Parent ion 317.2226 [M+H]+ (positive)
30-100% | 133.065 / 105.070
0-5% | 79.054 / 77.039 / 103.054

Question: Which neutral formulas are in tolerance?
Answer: C19H28N2O2 (+0.8 ppm), C9H26F2N8O2 (+2.0 ppm), C14H29ClN6 (+3.5 ppm), C17H33O3P (-4.5 ppm), C15H24N8 (+9.3 ppm); 12 CHNOPSFCl formulas within 10 ppm
Question: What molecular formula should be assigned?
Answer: C19H28N2O2
Question: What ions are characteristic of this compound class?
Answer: 77.039 = phenyl
Question: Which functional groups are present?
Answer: amide; benzene ring; piperidine
Question: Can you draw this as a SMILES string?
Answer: Cc1ccc(C(=O)N2CCCC(CNC(=O)C(C)C)C2)c(C)c1
Question: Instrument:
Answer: Bruker timsTOF Pro 2
Question: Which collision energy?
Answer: 40 eV
Question: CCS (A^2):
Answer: 179.6
